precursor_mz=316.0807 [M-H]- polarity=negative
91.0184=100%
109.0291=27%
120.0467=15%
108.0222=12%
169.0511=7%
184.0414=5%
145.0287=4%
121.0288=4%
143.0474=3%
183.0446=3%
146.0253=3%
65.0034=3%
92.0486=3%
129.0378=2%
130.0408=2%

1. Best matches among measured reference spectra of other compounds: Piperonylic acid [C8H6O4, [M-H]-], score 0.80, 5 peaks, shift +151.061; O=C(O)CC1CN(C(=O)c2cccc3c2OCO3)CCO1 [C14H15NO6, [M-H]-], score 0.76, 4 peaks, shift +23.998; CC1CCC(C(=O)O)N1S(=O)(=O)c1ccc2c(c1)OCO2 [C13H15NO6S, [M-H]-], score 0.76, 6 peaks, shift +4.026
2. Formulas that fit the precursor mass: C16H15NO6 (-6.2 ppm), C9H15N7O4S (-8.3 ppm), C12H22ClF2NS2 (+9.3 ppm); 61 CHNOPSFCl formulas within 10 ppm
3. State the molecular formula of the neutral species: C16H15NO6
4. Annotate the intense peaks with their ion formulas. 120.0467 C7H6NO-, 109.0291 C6H5O2-, 91.0184 C6H3O-
5. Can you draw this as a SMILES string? Cc1oc(CN(C)C(=O)c2cccc3c2OCO3)cc1C(=O)O
6. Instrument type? Bruker timsTOF Pro 2
7. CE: 60 eV
8. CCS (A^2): 185.9
